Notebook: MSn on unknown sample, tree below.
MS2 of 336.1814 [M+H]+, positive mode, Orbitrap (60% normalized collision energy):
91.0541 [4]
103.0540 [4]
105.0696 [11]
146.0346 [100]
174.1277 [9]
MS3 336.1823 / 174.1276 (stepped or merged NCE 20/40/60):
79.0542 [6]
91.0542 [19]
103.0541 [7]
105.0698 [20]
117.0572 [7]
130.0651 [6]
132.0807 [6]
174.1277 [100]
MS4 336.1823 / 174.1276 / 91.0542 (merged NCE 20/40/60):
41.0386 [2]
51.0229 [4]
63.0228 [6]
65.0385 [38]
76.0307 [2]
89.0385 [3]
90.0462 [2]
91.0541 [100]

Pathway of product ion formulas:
C19H22N5O+, minus C7H6N4O gives C12H16N+, minus C5H9N gives C7H7+
FORMULA: C19H21N5O
SMILES: c1cccc(C(CN2CCCC2)NC(=O)c2cnn3ccncc23)c1
